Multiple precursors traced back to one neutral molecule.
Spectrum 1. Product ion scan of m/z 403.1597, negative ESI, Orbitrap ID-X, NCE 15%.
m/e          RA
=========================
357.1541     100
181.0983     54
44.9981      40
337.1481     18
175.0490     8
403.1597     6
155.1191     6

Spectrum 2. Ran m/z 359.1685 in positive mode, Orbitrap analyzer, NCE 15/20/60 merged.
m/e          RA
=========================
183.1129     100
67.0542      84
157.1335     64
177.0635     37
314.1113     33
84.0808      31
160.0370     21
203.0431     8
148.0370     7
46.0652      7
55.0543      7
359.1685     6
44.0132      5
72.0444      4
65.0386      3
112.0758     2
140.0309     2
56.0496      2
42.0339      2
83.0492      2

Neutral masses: 358.1615 from 403.1597 as [M+HCOO]-; 358.1612 from 359.1685 as [M+H]+.
{"formula": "C16H21F3N4O2", "fragments": "from the [M+H]+ precursor, 314.1113 C14H15F3N3O2+; 183.1129 C9H15N2O2+; 177.0635 C7H8F3N2+; 157.1335 C8H17N2O+; 67.0542 C5H7+", "smiles": "CCNC(=O)C1(CNC(=O)NCc2cnccc2C(F)(F)F)CCC1"}
